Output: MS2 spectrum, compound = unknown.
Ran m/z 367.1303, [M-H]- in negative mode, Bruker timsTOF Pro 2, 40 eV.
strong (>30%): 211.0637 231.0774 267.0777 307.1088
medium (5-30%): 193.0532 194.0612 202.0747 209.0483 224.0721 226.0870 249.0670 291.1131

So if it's [M-H]-, the molecule itself is 367.1303 + 1.0073 = 368.1376 Da.
105 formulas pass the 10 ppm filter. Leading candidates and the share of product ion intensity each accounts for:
C13H20N8O3S -0.9 ppm, 98%
C20H20N2O5 +1.0 ppm, 100%
C10H18F2N8O5 +2.0 ppm, 95%
C14H21N6O4P +3.8 ppm, 100%
Candidate C20H20N2O5 preferred (+1.0 ppm, RDBE 12); candidates such as C14H21N6O4P achieve the same coverage only with more heteroatom kinds.
Fragment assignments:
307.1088 C18H15N2O3-, loss of C2H4O2
291.1131 C18H15N2O2-, loss of C2H4O3
267.0777 C15H11N2O3-, loss of C5H8O2
249.0670 C15H9N2O2-, loss of C5H10O3
231.0774 C12H11N2O3-, loss of C8H8O2
226.0870 C14H12NO2-, loss of C6H7NO3
224.0721 C14H10NO2-, loss of C6H9NO3
209.0483 C13H7NO2-, loss of C7H12NO3
202.0747 C11H10N2O2-, loss of C9H9O3
Proposed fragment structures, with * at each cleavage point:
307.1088 *Oc1ccc(C(=O)N2CCCC2)cc1NC(=O)c1ccc(*)cc1
291.1131 *c1ccc(C(=O)Nc2cc(C(=O)N3CCCC3)ccc2*)cc1
231.0774 *Oc1ccc(C(=O)N2CCCC2)cc1NC(*)=O
226.0870 *c1ccc(C(=O)Nc2cc(*)ccc2OC)cc1
Structure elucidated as O=C(O)c1ccc(C(=O)Nc2cc(C(=O)N3CCCC3)ccc2OC)cc1; its formula is C20H20N2O5.
